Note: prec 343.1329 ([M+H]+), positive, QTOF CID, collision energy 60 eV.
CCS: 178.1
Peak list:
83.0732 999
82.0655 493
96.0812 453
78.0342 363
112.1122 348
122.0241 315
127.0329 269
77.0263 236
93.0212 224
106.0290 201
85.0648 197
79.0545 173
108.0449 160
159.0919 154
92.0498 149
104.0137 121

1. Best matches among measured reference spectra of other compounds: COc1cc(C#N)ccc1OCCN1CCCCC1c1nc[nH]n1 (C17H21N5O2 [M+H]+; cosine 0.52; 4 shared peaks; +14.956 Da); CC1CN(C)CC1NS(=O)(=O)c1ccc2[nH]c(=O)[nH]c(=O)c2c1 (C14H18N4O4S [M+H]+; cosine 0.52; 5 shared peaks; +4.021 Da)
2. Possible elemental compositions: C15H22N2O5S (+2.0 ppm), C8H20ClFN10S (-2.8 ppm), C17H23ClO5 (+6.5 ppm); 74 CHNOPSFCl formulas within 10 ppm
3. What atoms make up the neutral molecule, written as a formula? C15H22N2O5S
4. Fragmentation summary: 127.0329 C5H7N2S+, 122.0241 C6H4NO2+, 112.1122 C7H14N+, 96.0812 C6H10N+, 83.0732 C5H9N+, 82.0655 C5H8N+, 78.0342 C5H4N+, 77.0263 C5H3N+
5. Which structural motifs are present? carboxylic acid, methoxy, sulfonamide, pyridine, pyrrolidine
6. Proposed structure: CCCC1(COC)CCCN1S(=O)(=O)c1ccc(C(=O)O)nc1
